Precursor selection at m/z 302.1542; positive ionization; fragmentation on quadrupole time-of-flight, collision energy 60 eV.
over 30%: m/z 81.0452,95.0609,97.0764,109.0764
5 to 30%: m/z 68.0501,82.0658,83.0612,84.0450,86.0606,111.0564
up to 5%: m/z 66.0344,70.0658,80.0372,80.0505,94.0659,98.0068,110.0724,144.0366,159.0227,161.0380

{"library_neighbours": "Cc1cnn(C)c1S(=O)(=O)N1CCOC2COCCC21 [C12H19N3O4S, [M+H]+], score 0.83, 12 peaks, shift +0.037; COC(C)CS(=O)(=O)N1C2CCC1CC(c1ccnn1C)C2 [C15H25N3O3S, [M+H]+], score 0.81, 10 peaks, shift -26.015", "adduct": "[M+H]+", "candidate_formulas": "C8H18F3N7O2 (-1.6 ppm), C13H23N3O3S (+3.0 ppm), C9H22F2N5O2P (-3.3 ppm), C16H19F4N (+5.2 ppm), C13H26ClF2NS (+8.9 ppm); 27 CHNOPSFCl formulas within 10 ppm", "formula": "C13H23N3O3S", "precursor_ion": "C13H24N3O3S+", "smiles": "Cc1cnn(C)c1S(=O)(=O)N1CCOCC1CC(C)C"}
